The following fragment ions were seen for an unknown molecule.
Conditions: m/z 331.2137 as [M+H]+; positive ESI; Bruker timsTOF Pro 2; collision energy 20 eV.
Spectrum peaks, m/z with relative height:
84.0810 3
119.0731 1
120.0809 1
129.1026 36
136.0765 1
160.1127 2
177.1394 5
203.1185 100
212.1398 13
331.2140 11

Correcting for [M+H]+, the parent compound comes out at 331.2137 - 1.0073 = 330.2064 Da.
Searched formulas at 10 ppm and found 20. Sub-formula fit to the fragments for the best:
C15H27FN4O3 -0.9 ppm, 37%
C9H28FN8O2P +2.2 ppm, 99%
C18H26N4O2 +2.6 ppm, 100%
C13H27ClN8 +5.2 ppm, 77%
C11H23FN10O +7.2 ppm, 92%
Going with C18H26N4O2 here - most fragments fit it, +2.6 ppm off, RDBE 8.
Interpreting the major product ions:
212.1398 C10H18N3O2+, loss of C8H9N
203.1185 C12H15N2O+, loss of C6H12N2O
177.1394 C11H17N2+, loss of C7H10N2O2
129.1026 C6H13N2O+, loss of C12H14N2O
Substructures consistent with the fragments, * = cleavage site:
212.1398 *C(C)CNC(=O)NC1CCCCNC1=O
203.1185 *C(=O)NCC(C)N1CCc2ccccc21
177.1394 *NCC(C)N1CCc2ccccc21
129.1026 *NC1CCCCNC1=O
The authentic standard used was 3-[2-(2,3-dihydro-1H-indol-1-yl)propyl]-1-(2-oxoazepan-3-yl)urea, C18H26N4O2, SMILES CC(CNC(=O)NC1CCCCNC1=O)N1CCc2ccccc21.
